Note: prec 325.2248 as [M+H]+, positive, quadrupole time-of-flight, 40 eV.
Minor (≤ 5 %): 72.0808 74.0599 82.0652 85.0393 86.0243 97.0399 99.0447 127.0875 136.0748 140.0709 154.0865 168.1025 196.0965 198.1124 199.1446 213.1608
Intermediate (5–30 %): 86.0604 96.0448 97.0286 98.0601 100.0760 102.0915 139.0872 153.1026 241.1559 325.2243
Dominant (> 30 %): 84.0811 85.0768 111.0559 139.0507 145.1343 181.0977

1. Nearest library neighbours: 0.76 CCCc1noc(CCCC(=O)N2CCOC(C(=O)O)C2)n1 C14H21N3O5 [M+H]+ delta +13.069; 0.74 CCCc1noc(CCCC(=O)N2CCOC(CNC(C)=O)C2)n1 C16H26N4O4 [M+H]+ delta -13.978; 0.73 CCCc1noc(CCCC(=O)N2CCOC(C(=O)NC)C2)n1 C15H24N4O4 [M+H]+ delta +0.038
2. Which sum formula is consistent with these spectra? C16H28N4O3
3. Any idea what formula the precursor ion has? C16H29N4O3+
4. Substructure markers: 100.0760 = methylene-morpholinium
5. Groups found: amide; tertiary amine; morpholine
6. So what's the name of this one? 1-{2-[(dimethylamino)methyl]morpholin-4-yl}-4-(3-propyl-1,2,4-oxadiazol-5-yl)butan-1-one
7. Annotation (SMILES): C1(CN(C)C)CN(C(=O)CCCc2nc(CCC)no2)CCO1
